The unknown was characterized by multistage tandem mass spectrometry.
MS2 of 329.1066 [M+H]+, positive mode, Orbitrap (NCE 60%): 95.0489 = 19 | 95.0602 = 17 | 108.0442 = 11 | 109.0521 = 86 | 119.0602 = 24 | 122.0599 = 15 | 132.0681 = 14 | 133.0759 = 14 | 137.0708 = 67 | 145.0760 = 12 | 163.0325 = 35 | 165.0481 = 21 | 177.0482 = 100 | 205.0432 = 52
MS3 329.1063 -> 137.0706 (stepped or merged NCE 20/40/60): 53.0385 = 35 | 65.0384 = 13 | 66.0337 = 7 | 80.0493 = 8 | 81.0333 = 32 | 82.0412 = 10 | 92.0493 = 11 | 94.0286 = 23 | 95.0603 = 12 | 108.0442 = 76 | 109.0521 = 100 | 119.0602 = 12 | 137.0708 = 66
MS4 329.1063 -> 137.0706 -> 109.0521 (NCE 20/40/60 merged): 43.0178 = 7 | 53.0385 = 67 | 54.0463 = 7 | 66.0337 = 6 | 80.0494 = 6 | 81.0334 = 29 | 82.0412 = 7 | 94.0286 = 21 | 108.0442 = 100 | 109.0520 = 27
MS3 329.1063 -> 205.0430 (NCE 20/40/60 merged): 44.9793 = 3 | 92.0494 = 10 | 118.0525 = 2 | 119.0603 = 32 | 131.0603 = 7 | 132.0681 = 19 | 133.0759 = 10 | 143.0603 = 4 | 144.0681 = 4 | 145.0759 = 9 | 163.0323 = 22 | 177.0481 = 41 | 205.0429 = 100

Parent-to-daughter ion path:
C16H17N4O2S+ -(C9H8N2OS)-> C7H9N2O+ -(CH2N)-> C6H7NO+
C16H17N4O2S+ -(C6H8N2O)-> C10H9N2OS+
Predicted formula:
C16H16N4O2S
Which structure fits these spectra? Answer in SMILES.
C(Sc1nc2ccccc2n1C)C(=O)NN=Cc1ccc(C)o1
